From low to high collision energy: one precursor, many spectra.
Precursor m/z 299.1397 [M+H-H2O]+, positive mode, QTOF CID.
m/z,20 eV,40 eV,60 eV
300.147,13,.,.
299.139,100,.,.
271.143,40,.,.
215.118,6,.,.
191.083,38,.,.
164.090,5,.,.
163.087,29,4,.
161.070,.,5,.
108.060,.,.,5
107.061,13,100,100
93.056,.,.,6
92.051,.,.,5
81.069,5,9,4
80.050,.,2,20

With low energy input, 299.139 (C17H19N2O3+) is the prominent product ion; with high energy input, 107.061 (C6H7N2+) is.
Fragments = 271.143 C16H19N2O2+; 191.083 C10H11N2O2+; 163.087 C9H11N2O+; 107.061 C6H7N2+; 80.050 C5H6N+
Formula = C17H20N2O4
Smiles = CCC(=O)Nc1ccc(NC(=O)C2CC=CCC2C(=O)O)cc1
